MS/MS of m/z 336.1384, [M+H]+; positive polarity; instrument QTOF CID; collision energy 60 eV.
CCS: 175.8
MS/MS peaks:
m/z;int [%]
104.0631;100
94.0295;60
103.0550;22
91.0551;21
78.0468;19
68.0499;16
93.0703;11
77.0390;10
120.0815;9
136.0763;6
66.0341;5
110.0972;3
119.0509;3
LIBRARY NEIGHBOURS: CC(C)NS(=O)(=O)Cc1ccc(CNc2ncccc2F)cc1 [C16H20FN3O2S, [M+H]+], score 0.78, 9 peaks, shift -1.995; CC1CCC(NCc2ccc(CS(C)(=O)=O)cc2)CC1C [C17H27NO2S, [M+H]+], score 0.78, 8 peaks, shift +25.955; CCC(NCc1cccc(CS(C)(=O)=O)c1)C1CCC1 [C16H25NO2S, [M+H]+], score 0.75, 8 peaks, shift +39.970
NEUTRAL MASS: 335.1304
CANDIDATE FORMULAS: C11H24F3N3OS2 (-0.5 ppm), C16H21N3O3S (+2.3 ppm), C10H24Cl2FN5O2 (+6.0 ppm), C9H21F3N5O3P (-6.8 ppm), C12H25Cl2F2N3O (-9.4 ppm); 60 CHNOPSFCl formulas within 10 ppm
FORMULA: C16H21N3O3S
PRECURSOR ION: C16H22N3O3S+
FRAGMENTS: 104.0631 C8H8+; 103.0550 C8H7+; 94.0295 C5H4NO+; 91.0551 C7H7+; 78.0468 C6H6+
SMILES: CC(C)n1cccc1C(=O)NCc1ccc(CS(N)(=O)=O)cc1
